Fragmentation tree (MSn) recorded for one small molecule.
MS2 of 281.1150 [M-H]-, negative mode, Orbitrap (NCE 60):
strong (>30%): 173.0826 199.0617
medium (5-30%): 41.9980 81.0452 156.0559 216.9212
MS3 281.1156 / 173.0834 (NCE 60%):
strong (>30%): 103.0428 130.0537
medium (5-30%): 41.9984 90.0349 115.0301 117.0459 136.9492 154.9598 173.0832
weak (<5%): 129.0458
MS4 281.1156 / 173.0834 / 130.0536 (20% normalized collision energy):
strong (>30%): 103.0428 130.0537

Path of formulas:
C14H13N6O-, minus C5H4N2O gives C9H9N4-, minus CH3N2 gives C8H6N2-
formula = C14H14N6O
smiles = c1(-c2cccc(NC(=O)c3cnn(C)c3)c2)n[nH]c(C)n1
